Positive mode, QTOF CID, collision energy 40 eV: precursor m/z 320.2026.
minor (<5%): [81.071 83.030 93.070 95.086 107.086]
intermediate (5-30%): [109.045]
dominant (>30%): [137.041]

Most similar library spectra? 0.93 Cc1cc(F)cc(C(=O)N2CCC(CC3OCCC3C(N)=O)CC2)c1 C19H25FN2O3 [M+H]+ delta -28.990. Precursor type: [M+H]+. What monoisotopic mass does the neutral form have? 319.1948. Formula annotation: C19H26FNO2. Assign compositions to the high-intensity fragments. 137.041 C8H6FO+; 109.045 C7H6F+. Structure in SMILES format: c1cc(C(=O)N2CCCC2C2CC(C)CCC2O)cc(F)c1C.
